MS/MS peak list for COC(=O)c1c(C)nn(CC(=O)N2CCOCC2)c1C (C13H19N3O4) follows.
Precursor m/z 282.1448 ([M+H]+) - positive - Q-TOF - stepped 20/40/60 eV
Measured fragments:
mz = [282.1456,167.0822,250.1189,100.0760,135.0558,138.0554,96.0446,108.0447,80.0496,68.0500,107.0607,72.0446,128.0709,109.0768,86.0603];
I = [1.000,0.731,0.179,0.148,0.145,0.088,0.040,0.040,0.037,0.027,0.024,0.024,0.024,0.021,0.020];
ann = ["C13H20N3O4+","C8H11N2O2+","C12H16N3O3+","C5H10NO+","C7H7N2O+","C7H8NO2+","C5H6NO+","C6H6NO+","C5H6N+","C4H6N+","C6H7N2+","C3H6NO+","C6H10NO2+","C6H9N2+","C4H8NO+"]
